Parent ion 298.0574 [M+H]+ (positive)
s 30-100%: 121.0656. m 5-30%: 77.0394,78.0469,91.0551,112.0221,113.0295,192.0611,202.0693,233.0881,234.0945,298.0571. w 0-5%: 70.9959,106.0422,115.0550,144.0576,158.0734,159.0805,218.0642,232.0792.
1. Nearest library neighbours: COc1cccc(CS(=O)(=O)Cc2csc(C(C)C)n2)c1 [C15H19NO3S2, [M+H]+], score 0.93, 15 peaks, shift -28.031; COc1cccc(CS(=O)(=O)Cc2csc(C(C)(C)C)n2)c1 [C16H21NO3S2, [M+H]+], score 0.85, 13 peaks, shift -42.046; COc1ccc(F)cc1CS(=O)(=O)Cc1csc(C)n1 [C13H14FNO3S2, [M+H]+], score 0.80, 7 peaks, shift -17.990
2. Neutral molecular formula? C13H15NO3S2
3. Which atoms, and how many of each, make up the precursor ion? C13H16NO3S2+
4. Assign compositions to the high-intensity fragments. 121.0656 C8H9O+, 112.0221 C5H6NS+, 91.0551 C7H7+
5. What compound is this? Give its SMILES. c1(CS(=O)(=O)Cc2csc(C)n2)cccc(OC)c1
6. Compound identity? 4-{[(3-methoxyphenyl)methanesulfonyl]methyl}-2-methyl-1,3-thiazole
7. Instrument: Bruker timsTOF Pro 2
8. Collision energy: stepped 20/40/60 eV
9. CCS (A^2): 159.0
